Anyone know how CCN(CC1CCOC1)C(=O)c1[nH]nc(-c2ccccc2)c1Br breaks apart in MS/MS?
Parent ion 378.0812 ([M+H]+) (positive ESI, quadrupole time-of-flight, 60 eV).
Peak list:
88.0307   40 / 89.0397   32 /
104.0505   132 / 113.0395   223 /
114.0472   799 / 115.0424   360 /
141.0336   29 / 142.0420   293 /
142.0533   682 C9H6N2+ / 192.9651   246 /
193.9607   531 / 248.9666   999 C10H6BrN2O+
Ion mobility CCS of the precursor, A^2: 178.6
